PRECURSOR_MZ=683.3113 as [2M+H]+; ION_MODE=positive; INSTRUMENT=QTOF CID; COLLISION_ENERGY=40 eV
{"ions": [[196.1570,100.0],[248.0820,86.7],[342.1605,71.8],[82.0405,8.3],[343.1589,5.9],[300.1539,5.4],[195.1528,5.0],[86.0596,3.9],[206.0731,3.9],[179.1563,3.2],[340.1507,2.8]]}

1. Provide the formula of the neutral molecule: C14H23N5O3S
2. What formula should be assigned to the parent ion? C28H47N10O6S2+
3. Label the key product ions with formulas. 86.0596 C4H8NO+, 82.0405 C3H4N3+
4. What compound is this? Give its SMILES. CC(=O)N1CCN(S(=O)(=O)c2cnnn2C)CC12CCCCC2
